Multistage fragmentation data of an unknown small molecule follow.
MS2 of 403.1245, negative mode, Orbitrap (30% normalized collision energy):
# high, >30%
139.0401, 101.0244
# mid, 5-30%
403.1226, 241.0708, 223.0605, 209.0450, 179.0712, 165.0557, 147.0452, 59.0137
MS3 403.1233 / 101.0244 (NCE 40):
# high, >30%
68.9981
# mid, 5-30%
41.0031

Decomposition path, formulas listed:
C17H23O11-, minus C13H18O8 gives C4H5O3-
- In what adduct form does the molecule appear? [M-H]-
- Chemical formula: C17H24O11
- Chemotaxonomic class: Lipids and lipid-like molecules > Prenol lipids > Terpene glycosides
- Pathway, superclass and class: Terpenoids / Monoterpenoids
- Which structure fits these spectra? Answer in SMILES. COC(=O)C1=COC(OC2OC(CO)C(O)C(O)C2O)C2C(C(=O)O)CCC12
- Name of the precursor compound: 11-Methylforsythide
- In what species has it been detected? Forsythia europaea
